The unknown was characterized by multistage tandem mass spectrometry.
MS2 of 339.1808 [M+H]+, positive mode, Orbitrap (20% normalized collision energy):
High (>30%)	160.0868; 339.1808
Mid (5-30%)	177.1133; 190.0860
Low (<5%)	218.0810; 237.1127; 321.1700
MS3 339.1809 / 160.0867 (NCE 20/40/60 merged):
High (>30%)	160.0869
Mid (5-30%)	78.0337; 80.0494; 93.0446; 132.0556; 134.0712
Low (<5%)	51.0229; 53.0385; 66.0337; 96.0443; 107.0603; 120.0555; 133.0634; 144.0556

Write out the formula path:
C19H23N4O2+, minus C10H13NO2 gives C9H10N3+
FORMULA	C19H22N4O2
NAME	2-(4-ETHOXYPHENYL)-N-(2-{3-METHYL-3H-IMIDAZO[4,5-B]PYRIDIN-2-YL}ETHYL)ACETAMIDE
SMILES	c1cc(OCC)ccc1CC(=O)NCCc1nc2cccnc2n1C
